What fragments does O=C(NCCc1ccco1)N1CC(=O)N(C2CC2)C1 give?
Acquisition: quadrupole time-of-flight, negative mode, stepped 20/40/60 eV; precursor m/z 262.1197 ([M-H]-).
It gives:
82.028	66
125.072	999 "C6H9N2O-"
149.034	65
247.097	57 "C12H13N3O3-"
262.123	42
